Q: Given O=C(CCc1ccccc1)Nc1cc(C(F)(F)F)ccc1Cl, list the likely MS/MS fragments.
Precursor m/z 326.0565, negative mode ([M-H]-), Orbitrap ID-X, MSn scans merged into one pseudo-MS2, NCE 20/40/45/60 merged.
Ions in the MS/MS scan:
{326.0544  1.00; 243.0373  0.05; 218.0971  0.58; 216.0814  0.23; 194.9829  0.03; 193.9985  0.73; 142.0662  0.05; 91.0424  0.06}
